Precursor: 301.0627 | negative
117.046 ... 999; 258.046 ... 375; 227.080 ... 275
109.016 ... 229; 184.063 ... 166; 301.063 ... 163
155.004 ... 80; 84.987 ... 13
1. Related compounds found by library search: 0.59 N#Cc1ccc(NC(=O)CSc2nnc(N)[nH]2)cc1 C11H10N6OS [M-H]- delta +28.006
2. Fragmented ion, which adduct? [M-H]-
3. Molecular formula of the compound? C11H10N8OS
4. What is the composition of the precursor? C11H9N8OS-
5. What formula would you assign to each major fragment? 155.004 C4H3N4OS-; 109.016 C3HN4O-
6. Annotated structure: O=C(CSc1nnnn1-c1ccccc1)Nc1ncn[nH]1
7. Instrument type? Orbitrap ID-X
8. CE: NCE 15
